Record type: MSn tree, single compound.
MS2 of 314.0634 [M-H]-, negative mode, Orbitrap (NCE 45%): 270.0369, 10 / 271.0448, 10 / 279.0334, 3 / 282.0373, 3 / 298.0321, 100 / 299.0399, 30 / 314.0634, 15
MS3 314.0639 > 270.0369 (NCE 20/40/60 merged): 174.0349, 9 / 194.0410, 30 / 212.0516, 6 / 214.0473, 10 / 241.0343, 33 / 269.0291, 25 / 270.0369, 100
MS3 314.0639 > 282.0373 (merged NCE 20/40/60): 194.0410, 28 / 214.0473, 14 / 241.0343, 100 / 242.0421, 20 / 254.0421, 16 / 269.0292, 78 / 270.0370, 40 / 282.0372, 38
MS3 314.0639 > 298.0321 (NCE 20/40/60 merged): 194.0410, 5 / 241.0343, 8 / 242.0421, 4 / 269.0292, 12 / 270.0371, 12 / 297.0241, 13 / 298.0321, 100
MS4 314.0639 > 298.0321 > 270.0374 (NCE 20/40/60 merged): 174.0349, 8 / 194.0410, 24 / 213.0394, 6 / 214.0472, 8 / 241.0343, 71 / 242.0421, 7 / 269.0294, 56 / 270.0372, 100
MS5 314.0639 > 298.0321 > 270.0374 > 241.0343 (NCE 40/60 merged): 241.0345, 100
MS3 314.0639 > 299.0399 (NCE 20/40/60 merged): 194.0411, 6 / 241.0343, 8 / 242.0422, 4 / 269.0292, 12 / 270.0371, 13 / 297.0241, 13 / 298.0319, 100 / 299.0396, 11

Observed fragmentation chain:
C17H10F2NO3- -(C2H4O)-> C15H6F2NO2-
C17H10F2NO3- -(CH4O)-> C16H6F2NO2-
C17H10F2NO3- -(CH4)-> C16H6F2NO3- -(CO)-> C15H6F2NO2- -(CHO)-> C14H5F2NO-
C17H10F2NO3- -(CH3)-> C16H7F2NO3-
{"formula": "C17H11F2NO3", "name": "6,7-difluoro-3-(4-methoxybenzoyl)-1,4-dihydroquinolin-4-one", "smiles": "COc1ccc(C(=O)c2c[nH]c3cc(F)c(F)cc3c2=O)cc1"}
